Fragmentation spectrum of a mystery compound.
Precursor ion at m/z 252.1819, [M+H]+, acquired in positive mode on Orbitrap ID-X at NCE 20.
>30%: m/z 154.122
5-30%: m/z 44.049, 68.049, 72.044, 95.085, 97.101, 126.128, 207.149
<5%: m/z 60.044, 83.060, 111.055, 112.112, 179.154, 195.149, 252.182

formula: C12H21N5O
smiles: NCc1cn(CC(=O)NCC2CCCCC2)nn1
